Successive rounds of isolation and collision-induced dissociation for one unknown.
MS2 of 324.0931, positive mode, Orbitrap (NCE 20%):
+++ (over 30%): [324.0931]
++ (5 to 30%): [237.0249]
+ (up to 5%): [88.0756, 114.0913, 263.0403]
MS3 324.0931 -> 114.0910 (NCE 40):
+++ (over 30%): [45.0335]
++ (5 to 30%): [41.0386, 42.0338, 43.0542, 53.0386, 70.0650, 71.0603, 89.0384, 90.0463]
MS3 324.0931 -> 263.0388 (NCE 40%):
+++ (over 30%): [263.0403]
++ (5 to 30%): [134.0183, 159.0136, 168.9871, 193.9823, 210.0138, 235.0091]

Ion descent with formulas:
C15H19ClN3OS+ -(C9H7ClN2S)-> C6H12NO+
C15H19ClN3OS+ -(C2H7NO)-> C13H12ClN2S+
1. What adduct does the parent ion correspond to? [M+H]+
2. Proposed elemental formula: C15H18ClN3OS
3. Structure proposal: c1cc(-c2csc(N3CCN(CCO)CC3)n2)ccc1Cl
